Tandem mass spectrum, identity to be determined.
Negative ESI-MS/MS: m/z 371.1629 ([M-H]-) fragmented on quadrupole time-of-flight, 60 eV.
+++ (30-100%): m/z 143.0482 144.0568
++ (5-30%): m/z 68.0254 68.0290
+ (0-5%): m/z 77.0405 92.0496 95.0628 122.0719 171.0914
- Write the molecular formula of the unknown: C21H20N6O
- Which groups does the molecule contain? amide, benzene ring, pyrazole
- 2D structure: Cc1nn(-c2ccccc2)c(C)c1CNC(=O)c1ccc(-n2cncn2)cc1
- Identity: N-[(3,5-dimethyl-1-phenyl-1H-pyrazol-4-yl)methyl]-4-(1H-1,2,4-triazol-1-yl)benzamide
